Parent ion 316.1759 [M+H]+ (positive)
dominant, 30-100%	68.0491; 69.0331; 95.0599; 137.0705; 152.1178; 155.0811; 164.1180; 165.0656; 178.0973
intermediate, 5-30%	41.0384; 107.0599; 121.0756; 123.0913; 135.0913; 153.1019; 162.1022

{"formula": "C16H21N5O2", "smiles": "C(C(=O)N1CC(Cn2cc(C)cn2)C1)n1cnc(C)c(C)c1=O", "name": "5,6-dimethyl-3-(2-{3-[(4-methyl-1H-pyrazol-1-yl)methyl]azetidin-1-yl}-2-oxoethyl)-3,4-dihydropyrimidin-4-one", "instrument": "Orbitrap ID-X", "collision_energy": "NCE 60%"}
